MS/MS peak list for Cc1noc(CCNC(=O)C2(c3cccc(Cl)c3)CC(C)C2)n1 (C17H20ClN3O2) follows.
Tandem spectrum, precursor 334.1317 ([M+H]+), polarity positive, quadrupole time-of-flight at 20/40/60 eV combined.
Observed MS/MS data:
125.0156	20 C7H6Cl+
128.0625	14 C10H8+
129.0703	46 C10H9+
143.0859	20 C11H11+
144.0936	42 C11H12+
151.0313	18 C9H8Cl+
179.0625	100 C11H12Cl+
CCS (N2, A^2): 179.5
